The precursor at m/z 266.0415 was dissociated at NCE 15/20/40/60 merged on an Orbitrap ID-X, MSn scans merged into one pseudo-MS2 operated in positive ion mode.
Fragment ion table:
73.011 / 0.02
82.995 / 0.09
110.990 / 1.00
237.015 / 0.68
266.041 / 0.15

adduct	[M+H]+
neutral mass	265.0344
formula	C11H11N3OS2
groups	amide, secondary amine, thiophene, thiazole
smiles	O=C(Nc1nc2c(s1)CNCC2)c1ccsc1
